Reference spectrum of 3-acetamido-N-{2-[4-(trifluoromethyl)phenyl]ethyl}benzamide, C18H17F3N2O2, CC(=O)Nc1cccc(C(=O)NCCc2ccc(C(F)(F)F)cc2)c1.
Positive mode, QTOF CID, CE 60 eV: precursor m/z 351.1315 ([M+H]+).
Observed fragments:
{65.039, 5.2}|{77.039, 5.9} C6H5+|{79.054, 2.2} C6H7+|{92.050, 24.9} C6H6N+|{93.034, 6.8}|{94.065, 11.0} C6H8N+|{102.047, 3.0} C8H6+|{103.054, 2.8} C8H7+|{104.062, 2.4} C8H8+|{106.065, 3.9} C7H8N+|{127.036, 13.2} C7H5F2+|{133.045, 100.0} C9H6F+|{134.056, 32.3}|{151.036, 4.7} C9H5F2+|{153.051, 61.1} C9H7F2+|{162.055, 10.7} C9H8NO2+
Collision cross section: 178.5
